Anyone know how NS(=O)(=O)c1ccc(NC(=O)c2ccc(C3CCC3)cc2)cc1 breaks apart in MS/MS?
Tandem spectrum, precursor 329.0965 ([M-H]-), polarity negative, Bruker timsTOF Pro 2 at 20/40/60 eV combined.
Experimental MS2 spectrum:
strong (>30%): 301.065 329.097
medium (5-30%): 197.002 221.084 222.091
weak (<5%): 77.965 103.055 118.030 153.996
Collision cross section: 187.5
